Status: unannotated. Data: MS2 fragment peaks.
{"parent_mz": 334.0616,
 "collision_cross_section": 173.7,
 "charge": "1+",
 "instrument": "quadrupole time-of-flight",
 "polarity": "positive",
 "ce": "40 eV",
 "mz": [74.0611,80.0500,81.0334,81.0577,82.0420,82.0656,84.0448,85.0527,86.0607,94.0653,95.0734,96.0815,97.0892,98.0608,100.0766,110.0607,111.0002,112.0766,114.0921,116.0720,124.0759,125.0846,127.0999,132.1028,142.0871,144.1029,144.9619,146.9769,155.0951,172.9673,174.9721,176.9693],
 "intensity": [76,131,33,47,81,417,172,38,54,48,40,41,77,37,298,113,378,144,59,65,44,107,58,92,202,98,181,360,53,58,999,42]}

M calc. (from [M+H]+): 334.0616 - 1.0073 = 333.0543 Da
My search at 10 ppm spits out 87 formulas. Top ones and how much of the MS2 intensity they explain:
C11H16N3O5PS -1.5 ppm, 100%
C14H17Cl2NO4 +2.6 ppm, 98%
C9H16FNO9S +4.0 ppm, 99%
Result: C14H17Cl2NO4 (+2.6 ppm, RDBE 6). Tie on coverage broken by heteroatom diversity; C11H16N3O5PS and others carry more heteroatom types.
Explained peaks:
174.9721 C7H5Cl2O+, loss of C7H13NO3
146.9769 C6H5Cl2+, loss of C8H13NO4
144.9619 C6H3Cl2+, loss of C8H15NO4
142.0871 C7H12NO2+, loss of C7H6Cl2O2
112.0766 C6H10NO+, loss of C8H8Cl2O3
111.0002 C6H4Cl+, loss of C8H14ClNO4
100.0766 C5H10NO+, loss of C9H8Cl2O3
84.0448 C4H6NO+, loss of C10H12Cl2O3
82.0656 C5H8N+, loss of C9H10Cl2O4
Solution: 2-(2,5-dichlorophenoxy)-1-[(2S,4R)-2-(hydroxymethyl)-4-methoxypyrrolidin-1-yl]ethan-1-one (C14H17Cl2NO4), SMILES COC1CC(CO)N(C(=O)COc2cc(Cl)ccc2Cl)C1.
